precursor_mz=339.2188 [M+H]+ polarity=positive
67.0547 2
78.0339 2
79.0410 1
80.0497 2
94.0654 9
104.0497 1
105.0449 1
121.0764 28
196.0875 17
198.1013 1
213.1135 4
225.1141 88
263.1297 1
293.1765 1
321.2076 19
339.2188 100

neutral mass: 338.2107
formula: C20H26N4O
precursor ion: C20H27N4O+
fragments: 321.2076 C20H25N4+, 225.1141 C13H13N4+, 213.1135 C12H13N4+, 196.0875 C12H10N3+, 121.0764 C7H9N2+, 94.0654 C6H8N+
smiles: CCCC1(O)CCN(c2nc(-c3ccccn3)nc3c2CCC3)CC1
instrument: Bruker timsTOF Pro 2
collision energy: stepped 20/40/60 eV
ccs: 186.8
